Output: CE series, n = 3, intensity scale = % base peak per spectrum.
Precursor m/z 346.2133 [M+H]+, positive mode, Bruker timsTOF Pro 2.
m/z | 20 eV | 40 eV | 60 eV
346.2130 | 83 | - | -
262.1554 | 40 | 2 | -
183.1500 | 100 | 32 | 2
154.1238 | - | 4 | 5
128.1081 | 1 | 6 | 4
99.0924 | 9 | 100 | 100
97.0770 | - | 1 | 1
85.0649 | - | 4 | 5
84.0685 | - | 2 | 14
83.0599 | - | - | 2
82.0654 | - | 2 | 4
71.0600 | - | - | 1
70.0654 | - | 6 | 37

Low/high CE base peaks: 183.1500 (C10H19N2O+) / 99.0924 (C5H11N2+).
- Assign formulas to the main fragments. 262.1554 C14H20N3O2+, 183.1500 C10H19N2O+, 99.0924 C5H11N2+, 84.0685 C4H8N2+, 70.0654 C4H8N+
- Molecular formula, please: C19H27N3O3
- What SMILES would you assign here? N1(C(=O)CC(C)C)CCN(CC(=O)N2CCOc3ccccc32)CC1
